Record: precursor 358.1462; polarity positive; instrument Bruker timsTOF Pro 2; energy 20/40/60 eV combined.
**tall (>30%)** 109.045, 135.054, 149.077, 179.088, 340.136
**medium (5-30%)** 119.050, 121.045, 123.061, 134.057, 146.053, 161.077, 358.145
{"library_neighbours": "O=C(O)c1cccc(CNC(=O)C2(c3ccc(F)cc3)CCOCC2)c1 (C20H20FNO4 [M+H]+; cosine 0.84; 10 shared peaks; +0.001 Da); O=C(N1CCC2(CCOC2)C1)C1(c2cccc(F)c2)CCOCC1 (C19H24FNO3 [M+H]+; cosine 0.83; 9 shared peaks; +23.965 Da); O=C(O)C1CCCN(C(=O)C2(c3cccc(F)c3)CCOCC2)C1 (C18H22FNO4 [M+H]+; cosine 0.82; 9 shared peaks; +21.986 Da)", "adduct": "[M+H]+", "candidate_formulas": "C12H27N3O5S2 (-0.8 ppm), C20H20FNO4 (+3.6 ppm), C14H21FN5O3P (+6.5 ppm); 71 CHNOPSFCl formulas within 10 ppm", "formula": "C20H20FNO4", "fragments": "340.136 C20H19FNO3+; 179.088 C11H12FO+; 161.077 C11H10F+; 149.077 C10H10F+; 109.045 C7H6F+", "neutral_losses": "H2O (water) to 340.136", "smiles": "O=C(O)c1cccc(CNC(=O)C2(c3cccc(F)c3)CCOCC2)c1"}
